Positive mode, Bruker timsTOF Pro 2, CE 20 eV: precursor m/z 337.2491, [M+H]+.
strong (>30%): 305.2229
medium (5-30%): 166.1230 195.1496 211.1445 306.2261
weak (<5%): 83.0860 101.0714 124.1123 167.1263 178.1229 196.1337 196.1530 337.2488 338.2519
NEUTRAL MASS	336.2413
PRECURSOR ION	C19H33N2O3+
FRAGMENTS	305.2229 C18H29N2O2+, 211.1445 C11H19N2O2+, 195.1496 C11H19N2O+, 178.1229 C11H16NO+, 166.1230 C10H16NO+
NEUTRAL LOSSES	CH4O (methanol) to 305.2229
FORMULA	C19H32N2O3
RDBE	5
GROUPS	amide; methoxy
SMILES	COC1(CNC(=O)C2CN(C(=O)C3CCCCC3)C2)CCCCC1
NAME	1-cyclohexanecarbonyl-N-[(1-methoxycyclohexyl)methyl]azetidine-3-carboxamide
